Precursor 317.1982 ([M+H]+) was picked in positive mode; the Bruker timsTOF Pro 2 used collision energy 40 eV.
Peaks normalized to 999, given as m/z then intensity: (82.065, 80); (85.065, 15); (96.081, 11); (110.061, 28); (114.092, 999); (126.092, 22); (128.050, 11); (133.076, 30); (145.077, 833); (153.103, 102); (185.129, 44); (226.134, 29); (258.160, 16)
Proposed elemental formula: C17H24N4O2. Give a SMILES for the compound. c1cccc2c1nc(CN1CCCC1(COC)C(=O)NC)n2C.
